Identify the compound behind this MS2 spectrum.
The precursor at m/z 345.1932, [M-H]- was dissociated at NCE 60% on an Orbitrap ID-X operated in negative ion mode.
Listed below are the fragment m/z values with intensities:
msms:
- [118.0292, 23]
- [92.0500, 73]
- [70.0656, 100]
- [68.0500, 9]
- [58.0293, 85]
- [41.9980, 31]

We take [M-H]-, so the intact neutral weighs 345.1932 + 1.0073 = 346.2005 Da.
Note: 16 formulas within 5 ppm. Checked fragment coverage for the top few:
C18H26N4O3 0.0 ppm, 100%
C11H26N10OS -2.0 ppm, 100%
C13H27ClN8O +2.4 ppm, 93%
C12H27N8O2P +2.9 ppm, 100%
C11H23FN10O2 +4.4 ppm, 100%
Tie-break: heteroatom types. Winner C18H26N4O3 (0.0 ppm, RDBE 8); runner-up C11H26N10OS needs more element kinds.
Assign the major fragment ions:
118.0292 C7H4NO-, loss of C11H21N3O2
92.0500 C6H6N-, loss of C12H19N3O3
70.0656 C4H8N-, loss of C14H17N3O3
58.0293 C2H4NO-, loss of C16H21N3O2
41.9980 CNO-, loss of C17H25N3O2; cyanate
ID: CC(=O)N1CCCN(C(=O)Nc2ccc(C(=O)NC(C)C)cc2)CC1  FORMULA: C18H26N4O3
